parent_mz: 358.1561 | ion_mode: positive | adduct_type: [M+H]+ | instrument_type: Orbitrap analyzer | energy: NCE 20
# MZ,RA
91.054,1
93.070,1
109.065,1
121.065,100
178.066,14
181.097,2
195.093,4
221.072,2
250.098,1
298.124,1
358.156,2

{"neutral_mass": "357.1489", "fragments": "195.093 C10H12FN2O+; 178.066 C10H9FNO+; 121.065 C8H9O+", "formula": "C19H20FN3O3", "rdbe": "11", "smiles": "c1(F)cccc(N2CC(NC(=O)NCc3ccccc3OC)CC2=O)c1"}
